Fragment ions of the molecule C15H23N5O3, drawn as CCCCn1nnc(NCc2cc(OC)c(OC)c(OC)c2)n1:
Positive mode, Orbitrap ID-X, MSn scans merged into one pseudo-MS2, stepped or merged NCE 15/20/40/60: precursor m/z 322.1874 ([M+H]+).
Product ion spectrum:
41.0260 4
41.0386 8 = C3H5+
55.0290 12
57.0698 19 = C4H9+
65.0385 4
70.0398 19
78.0462 4
79.0541 4
89.0384 8 = C7H5+
90.0462 4 = C7H6+
91.0540 6 = C7H7+
98.0460 90 = C2H4N5+
136.0517 5 = C8H8O2+
137.0595 6 = C8H9O2+
148.0516 17
154.1086 100 = C6H12N5+
166.0623 7 = C9H10O3+
169.0859 5 = C9H13O3+
181.0859 56 = C10H13O3+
209.0598 5
